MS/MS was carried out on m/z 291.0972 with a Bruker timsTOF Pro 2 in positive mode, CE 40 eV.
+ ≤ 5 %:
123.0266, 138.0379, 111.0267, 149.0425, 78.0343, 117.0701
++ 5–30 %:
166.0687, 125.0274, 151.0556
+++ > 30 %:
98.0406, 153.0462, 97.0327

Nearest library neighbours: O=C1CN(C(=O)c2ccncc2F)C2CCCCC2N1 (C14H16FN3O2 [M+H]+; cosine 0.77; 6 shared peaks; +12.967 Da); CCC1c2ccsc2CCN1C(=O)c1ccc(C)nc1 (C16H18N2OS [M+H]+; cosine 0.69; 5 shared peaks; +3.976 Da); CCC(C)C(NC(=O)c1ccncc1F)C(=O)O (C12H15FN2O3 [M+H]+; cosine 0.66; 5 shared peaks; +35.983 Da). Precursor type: [M+H]+. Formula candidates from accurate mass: C10H18F3O4P (+1.5 ppm), C9H15ClN6O3 (+1.7 ppm), C15H15FN2OS (+3.5 ppm), C10H15F5N2S (+8.0 ppm), C10H18N4O2S2 (+9.7 ppm); 44 CHNOPSFCl formulas within 10 ppm. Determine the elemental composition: C15H15FN2OS. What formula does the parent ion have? C15H16FN2OS+. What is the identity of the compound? 4-{4-ethyl-4H,5H,6H,7H-thieno[3,2-c]pyridine-5-carbonyl}-3-fluoropyridine. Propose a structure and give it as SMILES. c1csc2c1C(CC)N(C(=O)c1ccncc1F)CC2.
